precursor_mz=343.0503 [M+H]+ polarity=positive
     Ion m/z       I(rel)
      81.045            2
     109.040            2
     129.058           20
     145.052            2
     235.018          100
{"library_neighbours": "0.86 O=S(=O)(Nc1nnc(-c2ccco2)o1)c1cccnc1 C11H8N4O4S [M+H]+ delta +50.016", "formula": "C15H10N4O4S", "fragments": "129.058 C9H7N+", "smiles": "O=S(=O)(Nc1nnc(-c2ccco2)o1)c1cccc2ncccc12", "instrument": "Bruker timsTOF Pro 2", "collision_energy": "40 eV", "ccs": "180.2"}
